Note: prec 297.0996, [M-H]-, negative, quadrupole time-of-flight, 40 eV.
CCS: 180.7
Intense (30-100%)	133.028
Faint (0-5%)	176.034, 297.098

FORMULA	C15H14N4O3
SMILES	c1(OC)ccc(CNC(=O)c2cnc3[nH]c(=O)[nH]c3c2)cc1
NAME	N-[(4-methoxyphenyl)methyl]-2-oxo-1H,2H,3H-imidazo[4,5-b]pyridine-6-carboxamide
